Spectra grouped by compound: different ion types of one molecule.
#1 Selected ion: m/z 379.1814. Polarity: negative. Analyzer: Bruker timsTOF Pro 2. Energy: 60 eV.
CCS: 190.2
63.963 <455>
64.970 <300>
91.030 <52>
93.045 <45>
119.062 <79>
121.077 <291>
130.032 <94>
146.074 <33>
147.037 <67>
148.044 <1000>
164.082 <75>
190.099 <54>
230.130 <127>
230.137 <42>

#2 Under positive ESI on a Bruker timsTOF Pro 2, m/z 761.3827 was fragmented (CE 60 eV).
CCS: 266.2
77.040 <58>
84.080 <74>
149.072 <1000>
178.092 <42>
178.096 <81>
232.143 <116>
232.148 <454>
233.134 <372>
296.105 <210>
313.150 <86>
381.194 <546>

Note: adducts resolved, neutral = 380.1887 from 379.1814 as [M-H]-; 380.1877 from 761.3827 as [2M+H]+.
1. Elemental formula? C18H28N4O3S
2. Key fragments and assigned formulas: from the [M-H]- precursor, 230.130 C13H16N3O-; 148.044 C5H10NO2S-; 121.077 C7H9N2-; 64.970 HO2S-; 63.963 O2S-
3. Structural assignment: O=C(c1[nH]nc2c1CCCC2)N1CCCC(S(=O)(=O)NC2CCCC2)C1
4. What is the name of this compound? N-cyclopentyl-1-(4,5,6,7-tetrahydro-2H-indazole-3-carbonyl)piperidine-3-sulfonamide
